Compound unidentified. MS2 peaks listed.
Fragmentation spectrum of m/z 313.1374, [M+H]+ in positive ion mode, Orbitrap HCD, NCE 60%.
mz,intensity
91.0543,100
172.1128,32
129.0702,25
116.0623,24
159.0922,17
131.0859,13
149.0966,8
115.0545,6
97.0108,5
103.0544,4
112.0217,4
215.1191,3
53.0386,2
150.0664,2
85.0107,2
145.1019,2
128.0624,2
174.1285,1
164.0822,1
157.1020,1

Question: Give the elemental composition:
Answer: C18H20N2OS
Question: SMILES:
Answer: CC(=NNC(=O)Cc1cccs1)c1ccc2c(c1)CCCC2
